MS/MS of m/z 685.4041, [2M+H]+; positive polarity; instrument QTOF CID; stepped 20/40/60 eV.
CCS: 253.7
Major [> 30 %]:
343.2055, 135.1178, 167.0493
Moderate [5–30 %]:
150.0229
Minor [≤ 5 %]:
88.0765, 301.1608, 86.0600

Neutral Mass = 342.1977
Formula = C17H30N2O3S
Smiles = CCC(NS(=O)(=O)N1CCOCC1)C12CC3CC(CC(C3)C1)C2
